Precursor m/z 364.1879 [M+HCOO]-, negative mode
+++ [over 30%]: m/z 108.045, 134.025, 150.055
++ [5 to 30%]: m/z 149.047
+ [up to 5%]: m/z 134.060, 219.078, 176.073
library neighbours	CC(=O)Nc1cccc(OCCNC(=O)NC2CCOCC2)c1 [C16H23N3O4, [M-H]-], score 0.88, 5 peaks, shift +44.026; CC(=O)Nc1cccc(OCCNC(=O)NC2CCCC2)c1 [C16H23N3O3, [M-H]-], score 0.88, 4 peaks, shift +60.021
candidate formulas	C17H25N3O3 (+0.3 ppm), C11H26N7O2P (+3.6 ppm), C17H28ClF2N (+5.8 ppm); 15 CHNOPSFCl formulas within 10 ppm
formula	C17H25N3O3
fragments	150.055 C8H8NO2-, 134.060 C8H8NO-, 134.025 C7H4NO2-, 108.045 C6H6NO-
smiles	CC(=O)Nc1cccc(OCCNC(=O)N2CCCCC2C)c1
instrument	Bruker timsTOF Pro 2
collision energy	60 eV
ccs	187.2
